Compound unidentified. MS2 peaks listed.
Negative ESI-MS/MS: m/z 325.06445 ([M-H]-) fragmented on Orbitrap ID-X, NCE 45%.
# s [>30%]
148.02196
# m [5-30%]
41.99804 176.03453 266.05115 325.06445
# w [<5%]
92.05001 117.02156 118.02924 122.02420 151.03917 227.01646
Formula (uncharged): C17H14N2O3S
Connectivity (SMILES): COC(=O)c1ccc(NC(=O)c2ccc3nc(C)sc3c2)cc1
State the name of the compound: 4-[[(2-methyl-1,3-benzothiazol-6-yl)-oxomethyl]amino]benzoic acid methyl ester
